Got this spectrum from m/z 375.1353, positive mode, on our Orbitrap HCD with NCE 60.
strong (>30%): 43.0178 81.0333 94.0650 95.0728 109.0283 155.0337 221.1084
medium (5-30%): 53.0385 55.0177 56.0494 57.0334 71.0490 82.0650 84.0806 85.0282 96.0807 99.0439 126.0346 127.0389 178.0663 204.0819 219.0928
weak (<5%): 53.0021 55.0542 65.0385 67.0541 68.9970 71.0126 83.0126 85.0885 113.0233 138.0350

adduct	[M+H]+
candidate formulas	C19H19FN2O5 (+0.6 ppm), C20H23FN2S2 (-1.7 ppm), C22H24ClFS (+2.4 ppm), C16H20F2N2O6 (-2.5 ppm), C20H20F2N2OS (+4.2 ppm); 57 CHNOPSFCl formulas within 5 ppm
formula	C19H19FN2O5
fragments	221.1084 C12H14FN2O+; 155.0337 C7H7O4+; 109.0283 C6H5O2+; 95.0728 C6H9N+; 94.0650 C6H8N+
smiles	c12cc(F)ccc1c(C1CCN(Cc3oc(CO)cc(=O)c3O)CC1)no2
